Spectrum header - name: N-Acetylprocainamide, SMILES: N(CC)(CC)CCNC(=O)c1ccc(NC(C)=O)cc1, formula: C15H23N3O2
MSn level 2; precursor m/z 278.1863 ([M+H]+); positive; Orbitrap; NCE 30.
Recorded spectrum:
205.0970 (100) C11H13N2O2+; 162.0548 (6) C9H8NO2+; 164.0705 (5) C9H10NO2+; 163.0864 (2) C9H11N2O+
